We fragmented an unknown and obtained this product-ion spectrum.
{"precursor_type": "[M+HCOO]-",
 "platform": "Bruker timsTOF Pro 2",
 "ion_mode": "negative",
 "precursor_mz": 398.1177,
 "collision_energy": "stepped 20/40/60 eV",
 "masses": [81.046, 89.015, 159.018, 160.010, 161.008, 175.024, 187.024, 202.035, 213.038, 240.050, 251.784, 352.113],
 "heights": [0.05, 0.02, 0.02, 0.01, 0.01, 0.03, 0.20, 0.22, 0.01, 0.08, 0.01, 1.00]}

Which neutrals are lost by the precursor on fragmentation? CH2O2 (formic acid from the adduct) to 352.113
Assigned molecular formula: C14H14F3N7O
Suggested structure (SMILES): Cn1ccnc1C1OCCC1Nc1ccc2nnc(C(F)(F)F)n2n1
